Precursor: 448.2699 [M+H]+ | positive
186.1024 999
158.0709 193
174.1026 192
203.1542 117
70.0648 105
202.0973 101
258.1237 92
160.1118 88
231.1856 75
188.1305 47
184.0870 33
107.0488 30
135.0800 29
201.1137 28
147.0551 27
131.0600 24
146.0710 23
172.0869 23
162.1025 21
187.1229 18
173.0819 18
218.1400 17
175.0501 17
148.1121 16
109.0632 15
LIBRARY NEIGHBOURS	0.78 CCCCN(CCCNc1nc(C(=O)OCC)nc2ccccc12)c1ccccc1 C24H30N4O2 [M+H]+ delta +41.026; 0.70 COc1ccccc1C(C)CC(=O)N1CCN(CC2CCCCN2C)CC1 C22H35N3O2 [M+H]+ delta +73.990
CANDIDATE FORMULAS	C21H34ClN9 (+0.1 ppm), C26H33N5O2 (-1.8 ppm), C15H35F2N7O6 (+2.1 ppm); 38 CHNOPSFCl formulas within 5 ppm
FORMULA	C26H33N5O2
SMILES	CCOC(=O)c1nc(NCCCN2CCN(c3cc(C)ccc3C)CC2)c2ccccc2n1
INSTRUMENT	Orbitrap ID-X
COLLISION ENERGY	NCE 60%
